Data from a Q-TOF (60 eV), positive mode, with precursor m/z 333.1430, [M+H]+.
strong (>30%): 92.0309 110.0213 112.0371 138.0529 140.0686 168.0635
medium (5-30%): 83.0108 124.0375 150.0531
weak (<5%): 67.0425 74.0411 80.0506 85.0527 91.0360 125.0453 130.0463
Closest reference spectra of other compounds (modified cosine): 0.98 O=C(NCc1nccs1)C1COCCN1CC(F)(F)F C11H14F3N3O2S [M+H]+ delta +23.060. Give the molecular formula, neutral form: C15H19F3N2O3. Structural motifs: amide, phenol, tertiary amine, benzene ring, morpholine, trifluoromethyl. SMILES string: CCc1ccc(O)c(NC(=O)C2COCCN2CC(F)(F)F)c1.
